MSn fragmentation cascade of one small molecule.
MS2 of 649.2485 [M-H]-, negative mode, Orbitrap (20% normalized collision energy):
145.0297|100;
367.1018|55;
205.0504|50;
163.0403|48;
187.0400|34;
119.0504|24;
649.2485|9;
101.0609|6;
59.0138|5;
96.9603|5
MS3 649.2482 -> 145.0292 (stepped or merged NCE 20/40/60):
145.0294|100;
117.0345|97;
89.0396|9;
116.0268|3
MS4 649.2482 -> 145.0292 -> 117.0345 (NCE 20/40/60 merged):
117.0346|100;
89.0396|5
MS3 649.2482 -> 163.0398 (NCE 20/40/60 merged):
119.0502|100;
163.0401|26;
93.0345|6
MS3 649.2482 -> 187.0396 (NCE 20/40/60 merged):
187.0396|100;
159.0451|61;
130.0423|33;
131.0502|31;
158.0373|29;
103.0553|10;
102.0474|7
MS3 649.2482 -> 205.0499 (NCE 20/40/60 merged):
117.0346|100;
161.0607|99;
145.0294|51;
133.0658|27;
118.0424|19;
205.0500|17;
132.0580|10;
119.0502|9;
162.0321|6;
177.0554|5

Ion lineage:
C32H41O14- -(C23H36O12)-> C9H5O2- -(CO)-> C8H5O-
C32H41O14- -(C23H34O11)-> C9H7O3-
C32H41O14- -(C21H34O11)-> C11H7O3-
C32H41O14- -(C21H32O10)-> C11H9O4-
1. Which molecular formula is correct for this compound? C32H42O14
2. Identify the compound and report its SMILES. CC(=O)OCC1(O)CCC2C(COC3OC(CO)C(O)C(O)C3OC(=O)C=Cc3ccc(O)cc3)=COC(OC(=O)CC(C)C)C21
